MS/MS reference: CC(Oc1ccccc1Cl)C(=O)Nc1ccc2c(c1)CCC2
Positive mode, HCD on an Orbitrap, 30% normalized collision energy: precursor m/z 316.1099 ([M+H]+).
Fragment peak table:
strong (>30%): 155.026 [C8H8ClO+] 160.112 [C11H14N+] 188.107 [C12H14NO+] 189.115 [C12H15NO+]
medium (5-30%): 133.089 [C9H11N+] 134.096 [C9H12N+] 143.085 145.101 160.076 [C10H10NO+]
weak (<5%): 132.081 [C9H10N+] 316.110 [C18H19ClNO2+]
